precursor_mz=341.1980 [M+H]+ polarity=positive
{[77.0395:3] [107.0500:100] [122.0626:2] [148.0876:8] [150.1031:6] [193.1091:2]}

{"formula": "C19H24N4O2", "diagnostic_ions": "107.0500 = hydroxybenzyl, 77.0395 = phenyl", "smiles": "CC(C)Oc1ccc(CNC(=O)c2ccnc(N3CCCC3)n2)cc1", "instrument": "Bruker timsTOF Pro 2", "collision_energy": "40 eV", "ccs": "197.7"}
